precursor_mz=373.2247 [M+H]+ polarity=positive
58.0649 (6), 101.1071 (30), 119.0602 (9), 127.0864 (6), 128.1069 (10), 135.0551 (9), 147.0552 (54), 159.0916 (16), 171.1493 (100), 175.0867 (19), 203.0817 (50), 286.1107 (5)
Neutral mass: 372.2161
Write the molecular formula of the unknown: C20H28N4O3
Main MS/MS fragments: 203.0817 C11H11N2O2+, 175.0867 C10H11N2O+, 171.1493 C9H19N2O+, 147.0552 C8H7N2O+, 101.1071 C5H13N2+
Annotation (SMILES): CC(C)C(=O)N1CCCN(C(=O)Nc2ccccc2N2CCCC2=O)CC1
Instrument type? Orbitrap ID-X
CE: NCE 20/30/60 merged
